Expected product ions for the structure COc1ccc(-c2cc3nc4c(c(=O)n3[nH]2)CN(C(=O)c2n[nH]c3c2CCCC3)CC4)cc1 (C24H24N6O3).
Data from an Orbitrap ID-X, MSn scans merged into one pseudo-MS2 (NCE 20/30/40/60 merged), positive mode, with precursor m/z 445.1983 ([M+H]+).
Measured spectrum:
[53.0385,0.09],[78.0337,0.04],[80.0494,0.09],[96.0443,0.04],[126.0549,0.04],[146.0599,0.04],[167.0817,0.08],[221.0950,0.04],[225.1024,0.11],[237.0898,0.12],
[252.1132,0.07],[265.0849,0.05],[268.1083,0.07],[280.1086,1.00],[297.1349,0.07],[445.1985,0.24]
